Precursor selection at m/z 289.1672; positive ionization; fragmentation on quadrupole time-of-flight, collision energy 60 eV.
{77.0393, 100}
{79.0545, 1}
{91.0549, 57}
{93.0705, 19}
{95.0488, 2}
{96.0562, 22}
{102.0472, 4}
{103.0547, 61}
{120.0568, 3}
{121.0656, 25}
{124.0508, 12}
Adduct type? [M+H]+. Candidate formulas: C12H21FN4O3 (+0.5 ppm), C10H23F3N4S (+1.3 ppm), C7H22ClFN8O (+3.5 ppm), C15H20N4O2 (+4.5 ppm); 18 CHNOPSFCl formulas within 10 ppm. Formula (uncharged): C15H20N4O2. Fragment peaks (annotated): 121.0656 C8H9O+; 103.0547 C8H7+; 96.0562 C4H6N3+; 91.0549 C7H7+; 77.0393 C6H5+. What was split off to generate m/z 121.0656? C7H12N4O. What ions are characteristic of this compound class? 91.0549 = benzyl/tropylium; 77.0393 = phenyl. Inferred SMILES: CCOc1cccc(C(C)NC(=O)Cc2nc(C)n[nH]2)c1.
